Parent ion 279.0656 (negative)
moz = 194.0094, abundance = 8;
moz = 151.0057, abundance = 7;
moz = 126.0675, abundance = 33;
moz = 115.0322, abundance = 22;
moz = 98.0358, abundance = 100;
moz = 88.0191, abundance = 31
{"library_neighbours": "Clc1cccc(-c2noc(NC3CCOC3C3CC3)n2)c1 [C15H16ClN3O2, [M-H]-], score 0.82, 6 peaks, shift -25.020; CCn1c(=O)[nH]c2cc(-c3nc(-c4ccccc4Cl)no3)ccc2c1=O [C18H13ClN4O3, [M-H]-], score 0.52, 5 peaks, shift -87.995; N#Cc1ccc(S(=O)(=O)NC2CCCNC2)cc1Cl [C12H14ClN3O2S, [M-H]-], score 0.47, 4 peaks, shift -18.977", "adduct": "[M-H]-", "formula": "C12H13ClN4O2", "fragments": "151.0057 C7H4ClN2-, 98.0358 C3H4N3O-", "smiles": "CCNC(=O)CNc1nc(-c2cccc(Cl)c2)no1", "instrument": "Bruker timsTOF Pro 2", "collision_energy": "60 eV", "ccs": "168.4"}
